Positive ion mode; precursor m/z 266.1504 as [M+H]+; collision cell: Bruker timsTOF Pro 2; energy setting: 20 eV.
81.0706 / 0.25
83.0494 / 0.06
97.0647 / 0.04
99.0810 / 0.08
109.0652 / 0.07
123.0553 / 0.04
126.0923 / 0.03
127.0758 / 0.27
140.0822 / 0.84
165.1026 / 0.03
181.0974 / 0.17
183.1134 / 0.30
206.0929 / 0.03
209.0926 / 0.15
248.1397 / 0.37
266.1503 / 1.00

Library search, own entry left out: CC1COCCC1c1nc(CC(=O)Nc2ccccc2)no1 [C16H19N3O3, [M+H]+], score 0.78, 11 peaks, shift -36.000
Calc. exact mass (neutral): 265.1426
Possible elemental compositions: C13H19N3O3 (+1.8 ppm), C11H24NO4P (-4.4 ppm), C7H20N7O2P (+5.7 ppm), C13H19F4N (-8.4 ppm), C13H22ClF2N (+8.4 ppm); 10 CHNOPSFCl formulas within 10 ppm
Which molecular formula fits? C13H19N3O3
Identify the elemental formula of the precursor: C13H20N3O3+
Product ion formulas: 248.1397 C13H18N3O2+, 183.1134 C9H15N2O2+, 181.0974 C9H13N2O2+, 140.0822 C6H10N3O+, 81.0706 C6H9+
Putative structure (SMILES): C1CCOCCC1c1nc(CC(=O)NC2CC2)no1
